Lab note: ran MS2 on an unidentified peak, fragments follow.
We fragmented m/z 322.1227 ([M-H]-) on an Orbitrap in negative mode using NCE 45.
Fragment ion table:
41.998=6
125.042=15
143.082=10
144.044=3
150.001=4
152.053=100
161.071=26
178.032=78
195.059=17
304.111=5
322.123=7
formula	C15H21N3O3S
smiles	NC(=O)c1c(NC(=O)CN2CCOCC2)sc2c1CCCC2
